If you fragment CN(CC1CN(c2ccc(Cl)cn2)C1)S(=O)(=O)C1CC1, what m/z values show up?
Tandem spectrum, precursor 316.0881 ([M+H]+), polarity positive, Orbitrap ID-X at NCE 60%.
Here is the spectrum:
high [above 30% of base peak]: 167.037 [C8H8ClN2+] 153.021 [C7H6ClN2+] 141.021 [C6H6ClN2+]
mid [5-30%]: 152.026 [C8H7ClN+] 130.005
low [below 5%]: 131.060 [C8H7N2+] 70.065 [C4H8N+] 132.068 [C8H8N2+] 114.010 [C5H5ClN+] 179.037 [C9H8ClN2+] 168.045
